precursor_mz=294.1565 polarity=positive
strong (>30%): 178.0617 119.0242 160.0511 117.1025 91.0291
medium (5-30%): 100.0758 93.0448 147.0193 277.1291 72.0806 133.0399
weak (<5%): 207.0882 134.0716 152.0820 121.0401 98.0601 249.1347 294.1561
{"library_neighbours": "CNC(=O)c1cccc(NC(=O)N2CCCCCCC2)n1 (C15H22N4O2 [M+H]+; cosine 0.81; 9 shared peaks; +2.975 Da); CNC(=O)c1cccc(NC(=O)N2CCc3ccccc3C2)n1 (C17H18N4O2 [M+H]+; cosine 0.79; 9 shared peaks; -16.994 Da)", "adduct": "[M+H]+", "formula": "C13H19N5O3", "rdbe": "7", "smiles": "CC(C)(CNC(=O)Nc1cccc(C(=O)NC)n1)C(N)=O", "name": "6-{[(2-carbamoyl-2,2-dimethylethyl)carbamoyl]amino}-N-methylpyridine-2-carboxamide", "instrument": "Bruker timsTOF Pro 2", "collision_energy": "stepped 20/40/60 eV", "ccs": "169.0"}
